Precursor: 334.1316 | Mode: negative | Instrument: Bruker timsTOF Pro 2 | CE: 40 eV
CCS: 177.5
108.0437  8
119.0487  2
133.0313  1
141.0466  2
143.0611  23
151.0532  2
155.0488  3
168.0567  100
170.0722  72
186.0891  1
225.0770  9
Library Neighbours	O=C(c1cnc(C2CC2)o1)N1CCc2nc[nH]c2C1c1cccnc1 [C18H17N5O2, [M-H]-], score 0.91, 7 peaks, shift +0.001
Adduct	[M-H]-
Neutral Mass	335.1382
Formula	C18H17N5O2
Fragments	225.0770 C12H9N4O-; 170.0722 C10H8N3-; 168.0567 C10H6N3-; 143.0611 C9H7N2-; 108.0437 C6H6NO-
Smiles	O=C(c1ocnc1C1CC1)N1CCc2nc[nH]c2C1c1cccnc1
Name	3-[5-(4-cyclopropyl-1,3-oxazole-5-carbonyl)-3H,4H,5H,6H,7H-imidazo[4,5-c]pyridin-4-yl]pyridine
